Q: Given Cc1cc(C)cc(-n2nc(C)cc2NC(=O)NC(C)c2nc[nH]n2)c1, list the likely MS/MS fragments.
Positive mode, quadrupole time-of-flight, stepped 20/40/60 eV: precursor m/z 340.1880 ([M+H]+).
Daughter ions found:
MAJOR (> 30 %) | 228.1146 [C13H14N3O+]
MODERATE (5–30 %) | 146.0850,202.1351 [C12H16N3+]
MINOR (≤ 5 %) | 144.0757,145.0815,159.0930,160.0843,161.1080,172.0629,187.0891,188.0846,213.0907,340.1901 [C17H22N7O+]
Collision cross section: 183.7
